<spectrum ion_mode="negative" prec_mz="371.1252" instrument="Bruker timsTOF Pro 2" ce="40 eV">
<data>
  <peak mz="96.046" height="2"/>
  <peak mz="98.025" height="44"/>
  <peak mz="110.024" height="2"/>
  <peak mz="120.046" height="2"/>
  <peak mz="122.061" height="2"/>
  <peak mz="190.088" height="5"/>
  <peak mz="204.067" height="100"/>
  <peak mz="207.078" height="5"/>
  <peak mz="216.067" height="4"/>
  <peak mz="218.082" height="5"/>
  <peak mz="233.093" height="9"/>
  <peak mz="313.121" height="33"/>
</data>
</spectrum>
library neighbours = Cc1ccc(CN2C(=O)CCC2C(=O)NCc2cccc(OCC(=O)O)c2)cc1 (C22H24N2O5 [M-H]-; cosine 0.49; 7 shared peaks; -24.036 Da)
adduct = [M-H]-
neutral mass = 372.1321
candidate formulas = C10H22F2N8OS2 (-0.3 ppm), C19H20N2O6 (+0.9 ppm), C13H29N2O4PS2 (+4.9 ppm), C15H30ClO4PS (+9.1 ppm), C16H30ClFO2S2 (-9.4 ppm); 111 CHNOPSFCl formulas within 10 ppm
formula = C19H20N2O6
fragments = 313.121 C17H17N2O4-, 233.093 C12H13N2O3-, 218.082 C12H12NO3-, 216.067 C12H10NO3-, 207.078 C10H11N2O3-, 204.067 C11H10NO3-, 190.088 C11H12NO2-, 98.025 C4H4NO2-
smiles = O=C(O)COc1cccc(CNC(=O)C2CC(=O)N(Cc3ccco3)C2)c1
